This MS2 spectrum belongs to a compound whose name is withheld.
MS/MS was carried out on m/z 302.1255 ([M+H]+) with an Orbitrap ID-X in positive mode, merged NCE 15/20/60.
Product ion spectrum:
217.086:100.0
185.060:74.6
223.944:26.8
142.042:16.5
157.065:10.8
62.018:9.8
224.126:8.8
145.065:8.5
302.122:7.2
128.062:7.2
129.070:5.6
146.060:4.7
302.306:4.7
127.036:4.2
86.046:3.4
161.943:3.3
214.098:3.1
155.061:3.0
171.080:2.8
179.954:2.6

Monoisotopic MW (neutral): 301.1175
Which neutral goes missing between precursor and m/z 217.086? CH3N5
MolecularFormula: C14H15N5O3
Which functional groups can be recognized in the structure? ester, methoxy, aniline nitrogen, benzene ring
Translate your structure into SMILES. COC(=O)C1=C(C)Nc2nnnn2C1c1cccc(OC)c1
